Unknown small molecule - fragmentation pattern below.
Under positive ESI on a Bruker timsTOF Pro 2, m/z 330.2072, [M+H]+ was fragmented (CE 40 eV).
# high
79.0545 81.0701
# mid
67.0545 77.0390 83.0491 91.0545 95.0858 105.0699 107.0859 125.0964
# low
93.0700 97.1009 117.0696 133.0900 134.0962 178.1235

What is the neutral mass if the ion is [M+H]+? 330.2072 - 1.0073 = 329.1999 Da.
Accurate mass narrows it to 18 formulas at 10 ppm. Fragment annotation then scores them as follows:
C13H27N7OS +0.4 ppm, 99%
C17H28FNO4 -1.0 ppm, 99%
C20H27NO3 +2.5 ppm, 99%
C13H24FN7O2 +7.2 ppm, 100%
C15H25F2N5O -8.5 ppm, 100%
Candidate C20H27NO3 preferred (+2.5 ppm, RDBE 8); candidates such as C13H24FN7O2 achieve the same coverage only with more heteroatom kinds.
Product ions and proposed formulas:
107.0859 C8H11+, loss of C12H17NO3
95.0858 C7H11+, loss of C13H17NO3
91.0545 C7H7+, loss of C13H21NO3
81.0701 C6H9+, loss of C14H19NO3
79.0545 C6H7+, loss of C14H21NO3
The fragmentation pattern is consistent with c1ccc(C2(C)CN(C(=O)C3(CC=C)CCOCC3)CCO2)cc1, formula C20H27NO3.
